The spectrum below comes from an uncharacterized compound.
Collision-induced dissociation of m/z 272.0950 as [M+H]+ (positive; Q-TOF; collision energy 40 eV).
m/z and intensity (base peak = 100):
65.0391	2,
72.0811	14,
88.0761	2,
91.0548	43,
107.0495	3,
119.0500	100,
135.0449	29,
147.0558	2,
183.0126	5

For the [M+H]+ case the neutral comes to 272.0950 - 1.0073 = 271.0877 Da.
Of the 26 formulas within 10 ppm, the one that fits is C12H17NO4S (-0.4 ppm, RDBE 5).
Taking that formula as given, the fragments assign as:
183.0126 C8H7O3S+, loss of C4H11NO
119.0500 C8H7O+, loss of C4H11NO3S
107.0495 C7H7O+, loss of C5H11NO3S
91.0548 C7H7+, loss of C5H11NO4S; benzyl/tropylium
72.0811 C4H10N+, loss of C8H8O4S
Structural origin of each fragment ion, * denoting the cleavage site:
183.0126 *S(=O)(=O)c1ccc2c(c1)CCO2
119.0500 *c1ccc2c(c1)CCO2
72.0811 *CCN(*)CC
Final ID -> CCN(CCO)S(=O)(=O)c1ccc2c(c1)CCO2 | C12H17NO4S
